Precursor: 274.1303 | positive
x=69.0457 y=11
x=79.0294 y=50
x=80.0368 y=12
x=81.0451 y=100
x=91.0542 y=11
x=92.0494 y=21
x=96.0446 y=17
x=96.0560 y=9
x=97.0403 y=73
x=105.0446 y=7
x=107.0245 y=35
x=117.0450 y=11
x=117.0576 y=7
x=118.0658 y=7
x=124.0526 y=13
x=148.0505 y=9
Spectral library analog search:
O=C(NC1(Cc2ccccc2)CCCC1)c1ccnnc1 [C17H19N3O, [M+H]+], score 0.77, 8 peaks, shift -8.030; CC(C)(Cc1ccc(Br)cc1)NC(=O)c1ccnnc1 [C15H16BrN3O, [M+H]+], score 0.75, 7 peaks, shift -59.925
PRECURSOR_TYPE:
[M+H]+
So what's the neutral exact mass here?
273.1226
Composition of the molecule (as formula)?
C13H15N5O2
Precursor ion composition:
C13H16N5O2+
Fragment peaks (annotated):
107.0245 C5H3N2O+; 96.0446 C5H6NO+; 92.0494 C6H6N+; 81.0451 C4H5N2+; 79.0294 C4H3N2+
Functional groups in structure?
amide, pyrimidine
Can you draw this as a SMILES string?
Cc1nc(C(C)(NC(=O)c2cncnc2)C2CC2)no1
MS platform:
Bruker timsTOF Pro 2
Which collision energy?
60 eV
CCS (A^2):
170.1
